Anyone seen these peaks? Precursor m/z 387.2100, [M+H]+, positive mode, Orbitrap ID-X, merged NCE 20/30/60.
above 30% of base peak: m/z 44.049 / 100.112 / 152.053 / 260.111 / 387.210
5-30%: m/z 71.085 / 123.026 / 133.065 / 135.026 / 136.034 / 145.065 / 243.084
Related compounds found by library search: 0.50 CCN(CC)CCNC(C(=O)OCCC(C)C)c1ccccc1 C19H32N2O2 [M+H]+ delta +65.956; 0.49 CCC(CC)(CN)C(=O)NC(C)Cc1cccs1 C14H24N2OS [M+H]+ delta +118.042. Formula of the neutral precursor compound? C22H30N2O2S. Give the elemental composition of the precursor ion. C22H31N2O2S+. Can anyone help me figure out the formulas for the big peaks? 260.111 C15H18NOS+; 152.053 C8H10NS+; 123.026 C7H7S+; 100.112 C6H14N+; 44.049 C2H6N+. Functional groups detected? amide; secondary amine; benzene ring; thiophene. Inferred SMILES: CCC(C)CNCC(=O)N1CCc2sccc2C1COc1cccc(C)c1. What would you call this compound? RU-SKI 43.
